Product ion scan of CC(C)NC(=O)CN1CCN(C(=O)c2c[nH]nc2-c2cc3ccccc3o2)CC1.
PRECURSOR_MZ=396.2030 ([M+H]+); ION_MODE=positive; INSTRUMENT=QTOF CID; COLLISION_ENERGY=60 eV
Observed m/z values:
<moz>156.045 211.049 128.051 155.047 184.036</moz>
<rel_int>100 27 11 9 4</rel_int>
Ion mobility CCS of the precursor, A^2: 201.7
